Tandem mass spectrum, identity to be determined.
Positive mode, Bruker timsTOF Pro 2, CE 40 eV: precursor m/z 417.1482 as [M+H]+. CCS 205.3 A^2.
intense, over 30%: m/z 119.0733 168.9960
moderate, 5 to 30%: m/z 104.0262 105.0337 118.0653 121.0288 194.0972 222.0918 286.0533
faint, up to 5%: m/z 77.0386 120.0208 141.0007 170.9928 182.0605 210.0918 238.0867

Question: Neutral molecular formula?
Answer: C21H24N2O5S
Question: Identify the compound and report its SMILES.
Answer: CC(C)CNC(=O)COC(=O)c1cccc(S(=O)(=O)N2CCc3ccccc32)c1
